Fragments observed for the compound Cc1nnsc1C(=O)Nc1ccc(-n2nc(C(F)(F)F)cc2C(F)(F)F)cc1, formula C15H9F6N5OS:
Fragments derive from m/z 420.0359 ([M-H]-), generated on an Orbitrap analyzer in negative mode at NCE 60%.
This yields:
major [above 30% of base peak]	70.9957
moderate [5-30%]	203.0043
minor [below 5%]	263.0666
